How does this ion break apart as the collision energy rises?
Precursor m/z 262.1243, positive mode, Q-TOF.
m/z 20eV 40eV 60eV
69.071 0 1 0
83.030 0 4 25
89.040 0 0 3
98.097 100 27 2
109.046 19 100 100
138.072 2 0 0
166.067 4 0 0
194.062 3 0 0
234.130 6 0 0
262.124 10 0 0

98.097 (C6H12N+) dominates at low energy and 109.046 (C7H6F+) at high energy.
ADDUCT: [M+H-NH3]+
FORMULA: C15H19FN2O2
SMILES: NC(=O)CN(C(=O)Cc1ccc(F)cc1)C1CCCC1
